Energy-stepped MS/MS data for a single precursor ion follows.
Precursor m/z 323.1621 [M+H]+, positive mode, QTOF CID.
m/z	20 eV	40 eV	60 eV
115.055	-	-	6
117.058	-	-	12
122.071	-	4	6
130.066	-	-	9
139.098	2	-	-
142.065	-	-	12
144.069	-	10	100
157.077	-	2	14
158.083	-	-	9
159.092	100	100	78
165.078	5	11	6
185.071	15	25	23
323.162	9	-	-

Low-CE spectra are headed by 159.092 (C10H11N2+); high-CE spectra are headed by 144.069 (C9H8N2+).
formula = C17H18N6O
smiles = c1ccnc2c(NC(=O)NC3CCc4ncnn4C3)cc(C)cc12
name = 1-(6-methylquinolin-8-yl)-3-{5H,6H,7H,8H-[1,2,4]triazolo[1,5-a]pyridin-6-yl}urea
